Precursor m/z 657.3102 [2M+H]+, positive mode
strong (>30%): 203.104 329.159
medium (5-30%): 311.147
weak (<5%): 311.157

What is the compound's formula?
C15H19F3N4O
Formula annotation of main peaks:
329.159 C15H20F3N4O+; 311.147 C15H18F3N4+; 203.104 C11H14F3+
Exam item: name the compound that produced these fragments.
N-[(4H-1,2,4-triazol-3-yl)methyl]-3-(trifluoromethyl)adamantane-1-carboxamide
Please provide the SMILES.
O=C(NCc1nnc[nH]1)C12CC3CC(C1)CC(C(F)(F)F)(C3)C2
Instrument:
Bruker timsTOF Pro 2
Energy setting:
20/40/60 eV combined
CCS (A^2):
243.2
